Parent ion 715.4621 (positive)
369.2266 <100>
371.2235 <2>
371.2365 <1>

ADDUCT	[2M+Na]+
FORMULA	C19H30N4O2
PRECURSOR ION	C38H60N8NaO4+
INSTRUMENT	Bruker timsTOF Pro 2
COLLISION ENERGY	20 eV
CCS	269.5
